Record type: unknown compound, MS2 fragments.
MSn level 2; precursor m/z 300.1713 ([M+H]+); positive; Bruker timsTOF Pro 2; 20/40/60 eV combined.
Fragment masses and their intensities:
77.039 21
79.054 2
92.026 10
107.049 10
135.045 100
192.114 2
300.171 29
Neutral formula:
C17H21N3O2
Give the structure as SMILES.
COc1ccc(C(=O)N2CCCC(c3cc(C)[nH]n3)C2)cc1
What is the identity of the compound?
1-(4-methoxybenzoyl)-3-(5-methyl-1H-pyrazol-3-yl)piperidine
